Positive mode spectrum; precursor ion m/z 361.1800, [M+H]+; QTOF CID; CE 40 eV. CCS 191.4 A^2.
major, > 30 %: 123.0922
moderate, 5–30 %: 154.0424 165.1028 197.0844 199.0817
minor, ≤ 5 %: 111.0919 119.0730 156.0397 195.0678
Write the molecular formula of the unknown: C19H25ClN4O
Candidate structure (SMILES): c1(CCC(=O)N2CCN(c3ccccc3Cl)CC2)c(C)nn(C)c1C
